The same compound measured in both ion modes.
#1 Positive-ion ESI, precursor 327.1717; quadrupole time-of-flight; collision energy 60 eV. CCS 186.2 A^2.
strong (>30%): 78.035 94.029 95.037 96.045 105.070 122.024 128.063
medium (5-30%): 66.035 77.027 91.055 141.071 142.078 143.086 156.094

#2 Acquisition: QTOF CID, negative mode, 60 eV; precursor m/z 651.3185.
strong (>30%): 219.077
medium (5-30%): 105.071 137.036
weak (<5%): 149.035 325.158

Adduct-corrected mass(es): 326.1644 from 327.1717 as [M+H]+, 326.1629 from 651.3185 as [2M-H]-.
What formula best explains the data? C19H22N2O3
Fragment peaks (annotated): from the [2M-H]- precursor, 325.158 C19H21N2O3-; 219.077 C11H11N2O3-; 137.036 C6H5N2O2-; 105.071 C8H9-
Which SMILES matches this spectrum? Cc1cccc(CC2(O)CCN(C(=O)c3cc[nH]c(=O)c3)CC2)c1
Annotated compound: 4-{4-hydroxy-4-[(3-methylphenyl)methyl]piperidine-1-carbonyl}-1,2-dihydropyridin-2-one
